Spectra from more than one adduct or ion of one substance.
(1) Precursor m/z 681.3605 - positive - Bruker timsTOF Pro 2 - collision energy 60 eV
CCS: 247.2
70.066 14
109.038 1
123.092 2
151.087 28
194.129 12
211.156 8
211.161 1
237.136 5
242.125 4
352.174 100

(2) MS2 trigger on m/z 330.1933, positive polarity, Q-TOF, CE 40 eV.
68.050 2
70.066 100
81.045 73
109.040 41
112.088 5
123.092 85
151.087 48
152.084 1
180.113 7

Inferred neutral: 329.1856 from 681.3605 as [2M+Na]+, 329.1860 from 330.1933 as [M+H]+
What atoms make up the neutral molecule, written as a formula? C17H23N5O2
Which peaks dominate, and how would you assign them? from the [2M+Na]+ precursor, 352.174 C17H23N5NaO2+; 194.129 C10H16N3O+; 151.087 C8H11N2O+; 70.066 C4H8N+
SMILES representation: CC(C)n1ccc(CC(=O)N2CCCC2c2noc(C3CC3)n2)n1
